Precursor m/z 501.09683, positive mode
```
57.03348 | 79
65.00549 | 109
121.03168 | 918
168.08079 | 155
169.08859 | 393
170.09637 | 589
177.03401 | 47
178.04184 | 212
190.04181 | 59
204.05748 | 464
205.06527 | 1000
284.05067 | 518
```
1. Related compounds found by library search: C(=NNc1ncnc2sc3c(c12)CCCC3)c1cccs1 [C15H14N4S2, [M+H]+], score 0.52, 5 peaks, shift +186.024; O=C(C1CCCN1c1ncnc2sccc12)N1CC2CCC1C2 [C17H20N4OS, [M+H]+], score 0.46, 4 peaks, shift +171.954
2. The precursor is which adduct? [M+H]+
3. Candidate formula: C21H20ClF3N4O3S
4. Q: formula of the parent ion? C21H21ClF3N4O3S+
5. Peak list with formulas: 284.05067 C13H15ClNO2S+; 204.05748 C12H11ClN+; 178.04184 C10H9ClN+; 170.09637 C12H12N+; 121.03168 C4H9O2S+
6. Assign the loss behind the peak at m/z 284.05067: C8H6F3N3O
7. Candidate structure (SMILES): CS(=O)(=O)CCCn1c(Cn2c(=O)n(CC(F)(F)F)c3ccncc32)cc2cc(Cl)ccc21
8. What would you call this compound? Rilematovir
9. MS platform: Orbitrap ID-X
10. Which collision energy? NCE 60%
